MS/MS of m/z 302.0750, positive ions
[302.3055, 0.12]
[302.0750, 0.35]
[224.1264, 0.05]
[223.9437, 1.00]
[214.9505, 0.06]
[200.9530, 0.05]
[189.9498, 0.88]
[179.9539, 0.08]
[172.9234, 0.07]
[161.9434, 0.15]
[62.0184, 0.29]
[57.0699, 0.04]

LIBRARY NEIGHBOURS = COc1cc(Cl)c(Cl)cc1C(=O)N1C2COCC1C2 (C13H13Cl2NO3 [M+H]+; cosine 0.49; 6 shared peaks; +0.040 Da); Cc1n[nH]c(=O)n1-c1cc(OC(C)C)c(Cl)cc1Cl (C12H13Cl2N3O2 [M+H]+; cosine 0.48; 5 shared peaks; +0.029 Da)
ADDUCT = [M+H]+
FORMULA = C13H20BrNO2
INSTRUMENT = Orbitrap ID-X
COLLISION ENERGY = 20% (normalized)
